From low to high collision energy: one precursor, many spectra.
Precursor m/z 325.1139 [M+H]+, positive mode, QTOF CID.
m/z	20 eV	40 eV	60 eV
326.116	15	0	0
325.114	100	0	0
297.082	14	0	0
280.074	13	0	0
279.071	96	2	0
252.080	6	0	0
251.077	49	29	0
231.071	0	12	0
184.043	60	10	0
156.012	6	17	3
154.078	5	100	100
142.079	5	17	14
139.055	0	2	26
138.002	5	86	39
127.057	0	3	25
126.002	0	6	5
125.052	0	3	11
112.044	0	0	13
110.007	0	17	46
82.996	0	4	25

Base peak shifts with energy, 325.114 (C14H18FN4O2S+) first, then 154.078 (C7H9FN3+) at the top of the ramp.
- Formula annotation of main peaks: 297.082 C12H14FN4O2S+, 279.071 C12H12FN4OS+, 251.077 C11H12FN4S+, 184.043 C8H10NO2S+, 156.012 C6H6NO2S+, 154.078 C7H9FN3+, 142.079 C6H9FN3+, 125.052 C6H6FN2+
- What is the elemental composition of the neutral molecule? C14H17FN4O2S
- Suggested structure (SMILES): CCOC(=O)c1nc(CNc2ncnc(CC)c2F)sc1C
